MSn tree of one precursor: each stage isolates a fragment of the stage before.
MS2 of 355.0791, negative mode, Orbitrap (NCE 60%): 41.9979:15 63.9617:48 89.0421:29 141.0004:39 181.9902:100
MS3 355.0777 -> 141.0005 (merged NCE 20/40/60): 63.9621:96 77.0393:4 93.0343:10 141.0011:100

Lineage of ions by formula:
C15H19N2O4S2- -(C9H14N2O2S)-> C6H5O2S-
Question: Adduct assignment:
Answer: [M-H]-
Question: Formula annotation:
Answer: C15H20N2O4S2
Question: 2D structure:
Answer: CC(C)(C)SCCNC(=O)CN1C(=O)c2ccccc2S1(=O)=O
